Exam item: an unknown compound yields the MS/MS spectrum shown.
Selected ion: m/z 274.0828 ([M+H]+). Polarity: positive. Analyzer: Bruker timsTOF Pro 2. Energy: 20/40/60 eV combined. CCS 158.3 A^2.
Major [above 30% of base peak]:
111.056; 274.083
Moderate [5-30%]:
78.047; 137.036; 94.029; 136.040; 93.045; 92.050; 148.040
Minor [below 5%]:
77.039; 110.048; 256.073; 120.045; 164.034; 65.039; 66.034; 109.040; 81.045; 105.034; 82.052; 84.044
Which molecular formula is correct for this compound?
C13H11N3O4
Structure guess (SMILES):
O=C(Cc1ccccc1[N+](=O)[O-])Nc1ncccc1O
